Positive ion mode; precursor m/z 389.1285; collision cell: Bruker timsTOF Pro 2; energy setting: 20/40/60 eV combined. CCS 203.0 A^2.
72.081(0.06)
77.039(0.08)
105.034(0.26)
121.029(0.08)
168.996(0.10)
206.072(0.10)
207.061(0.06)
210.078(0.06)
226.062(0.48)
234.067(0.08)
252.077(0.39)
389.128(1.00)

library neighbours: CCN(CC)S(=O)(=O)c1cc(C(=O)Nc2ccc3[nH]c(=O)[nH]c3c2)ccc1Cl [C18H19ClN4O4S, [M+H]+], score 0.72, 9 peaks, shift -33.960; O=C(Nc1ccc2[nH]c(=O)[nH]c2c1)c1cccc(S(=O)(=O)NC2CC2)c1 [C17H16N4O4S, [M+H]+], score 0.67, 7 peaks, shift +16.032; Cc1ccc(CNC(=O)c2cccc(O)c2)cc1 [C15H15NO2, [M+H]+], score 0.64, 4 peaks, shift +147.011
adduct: [M+H]+
formula: C18H20N4O4S
precursor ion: C18H21N4O4S+
fragments: 252.077 C14H10N3O2+, 168.996 C7H5O3S+, 105.034 C7H5O+
diagnostic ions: 105.034 = benzoyl, 77.039 = phenyl
smiles: CCN(CC)S(=O)(=O)c1cccc(C(=O)Nc2ccc3[nH]c(=O)[nH]c3c2)c1
